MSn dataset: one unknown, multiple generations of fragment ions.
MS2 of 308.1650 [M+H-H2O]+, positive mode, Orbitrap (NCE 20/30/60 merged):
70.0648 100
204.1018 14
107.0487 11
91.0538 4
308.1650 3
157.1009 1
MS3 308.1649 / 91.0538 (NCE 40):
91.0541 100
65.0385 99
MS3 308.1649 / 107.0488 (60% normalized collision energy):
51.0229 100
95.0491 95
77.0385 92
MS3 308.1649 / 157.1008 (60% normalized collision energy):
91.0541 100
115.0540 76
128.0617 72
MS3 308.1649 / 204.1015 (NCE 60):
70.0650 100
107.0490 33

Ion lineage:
C20H22NO2+, minus C13H15NO2 gives C7H7+
C20H22NO2+, minus C13H15NO gives C7H7O+
C20H22NO2+, minus C8H9NO2 gives C12H13+
C20H22NO2+, minus C8H8 gives C12H14NO2+
Which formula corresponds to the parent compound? C20H23NO3
What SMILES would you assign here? O=C(Cc1ccc(O)cc1)N1CCCC1CC(O)c1ccccc1
